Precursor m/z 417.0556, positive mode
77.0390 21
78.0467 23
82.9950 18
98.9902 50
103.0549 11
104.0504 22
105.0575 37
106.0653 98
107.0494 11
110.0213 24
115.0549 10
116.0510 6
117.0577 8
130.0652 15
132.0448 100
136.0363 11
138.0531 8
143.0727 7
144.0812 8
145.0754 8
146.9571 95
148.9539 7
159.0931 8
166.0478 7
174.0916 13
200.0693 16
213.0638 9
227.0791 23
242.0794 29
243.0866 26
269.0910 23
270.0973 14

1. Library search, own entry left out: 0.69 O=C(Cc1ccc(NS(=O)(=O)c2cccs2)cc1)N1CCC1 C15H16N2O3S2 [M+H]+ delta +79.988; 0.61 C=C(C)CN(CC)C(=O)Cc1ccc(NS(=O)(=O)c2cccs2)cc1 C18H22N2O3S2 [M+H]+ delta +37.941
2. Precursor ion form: [M+H]+
3. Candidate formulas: C10H21ClF3N4O2PS2 (-0.2 ppm), C17H15F3N2O3S2 (+1.7 ppm), C13H20O11S2 (+8.7 ppm); 303 CHNOPSFCl formulas within 10 ppm
4. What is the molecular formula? C17H15F3N2O3S2
5. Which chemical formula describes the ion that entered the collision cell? C17H16F3N2O3S2+
6. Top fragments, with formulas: 146.9571 C4H3O2S2+; 132.0448 C8H6NO+; 110.0213 C3H3F3N+; 106.0653 C7H8N+; 105.0575 C7H7N+
7. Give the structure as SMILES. C#CCN(CC(F)(F)F)C(=O)Cc1ccc(NS(=O)(=O)c2cccs2)cc1
8. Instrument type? Bruker timsTOF Pro 2
9. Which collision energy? 60 eV
10. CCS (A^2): 196.0
